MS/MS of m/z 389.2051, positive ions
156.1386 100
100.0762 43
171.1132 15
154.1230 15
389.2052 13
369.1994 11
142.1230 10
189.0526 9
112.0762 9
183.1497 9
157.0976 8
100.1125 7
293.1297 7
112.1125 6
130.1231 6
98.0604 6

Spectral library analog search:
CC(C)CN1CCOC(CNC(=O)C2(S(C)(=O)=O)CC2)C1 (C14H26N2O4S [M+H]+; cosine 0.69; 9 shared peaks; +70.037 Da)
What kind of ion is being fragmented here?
[M+H]+
Molecular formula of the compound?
C19H27F3N2O3
Which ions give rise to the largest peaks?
171.1132 C8H15N2O2+, 156.1386 C9H18NO+, 100.0762 C5H10NO+
Identify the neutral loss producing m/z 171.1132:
C11H13F3O
Is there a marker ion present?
100.0762 = methylene-morpholinium
Predicted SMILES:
Cc1cc(C(F)(F)F)ccc1OCC(=O)NCC1CN(CC(C)C)CCO1
Instrument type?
Bruker timsTOF Pro 2
Collision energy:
40 eV
Collision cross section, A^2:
182.7
